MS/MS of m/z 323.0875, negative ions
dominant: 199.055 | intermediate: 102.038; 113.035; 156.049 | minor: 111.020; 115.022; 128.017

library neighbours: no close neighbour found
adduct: [M-H]-
candidate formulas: C16H21O3PS (-0.4 ppm), C15H17FN2O3S (+1.2 ppm), C8H20ClF2N4O3P (+5.6 ppm), C15H17F5S (-7.2 ppm), C8H17F4N4O3P (-8.2 ppm); 73 CHNOPSFCl formulas within 10 ppm
formula: C15H17FN2O3S
fragments: 199.055 C8H11N2O2S-, 156.049 C7H10NOS-, 102.038 C4H8NS-
name: 3-(4,5-dimethyl-2-oxo-2,3-dihydro-1,3-thiazol-3-yl)-N-[(3-fluoro-4-hydroxyphenyl)methyl]propanamide
smiles: Cc1sc(=O)n(CCC(=O)NCc2ccc(O)c(F)c2)c1C
instrument: Bruker timsTOF Pro 2
collision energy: 20 eV
ccs: 168.8
